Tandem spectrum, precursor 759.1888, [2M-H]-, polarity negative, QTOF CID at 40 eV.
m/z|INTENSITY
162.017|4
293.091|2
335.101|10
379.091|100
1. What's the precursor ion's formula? C36H29F6N4O8-
2. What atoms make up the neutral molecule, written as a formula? C18H15F3N2O4
3. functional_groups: carboxylic acid; amide; benzene ring; pyridine; pyrrolidine; trifluoromethyl
4. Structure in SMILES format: O=C(O)C1CCCN1C(=O)c1ccc(Oc2ccc(C(F)(F)F)cn2)cc1
